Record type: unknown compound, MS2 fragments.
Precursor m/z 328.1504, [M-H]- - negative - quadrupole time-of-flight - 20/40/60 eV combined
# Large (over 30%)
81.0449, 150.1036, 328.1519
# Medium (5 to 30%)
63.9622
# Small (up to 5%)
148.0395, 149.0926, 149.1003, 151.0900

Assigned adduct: [M-H]-. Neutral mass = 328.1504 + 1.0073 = 329.1577 Da.
Note: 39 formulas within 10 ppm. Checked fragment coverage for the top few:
C15H24FN3O2S +1.1 ppm, 97%
C14H23N3O6 -3.1 ppm, 95%
C10H19N9O4 +5.1 ppm, 95%
C15H19N7O2 -7.1 ppm, 95%
C15H21F2N3O3 +7.8 ppm, 97%
The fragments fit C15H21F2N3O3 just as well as C15H24FN3O2S, but the true formula is C15H24FN3O2S (+1.1 ppm, RDBE 5).
Here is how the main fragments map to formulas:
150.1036 C8H12N3-, loss of C7H11FO2S
81.0449 C4H5N2-, loss of C11H18FNO2S
63.9622 O2S-, loss of C15H23FN3
The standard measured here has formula C15H24FN3O2S and structure O=S(=O)(CC1CCCC1CF)N1CCCC(c2ccn[nH]2)C1.
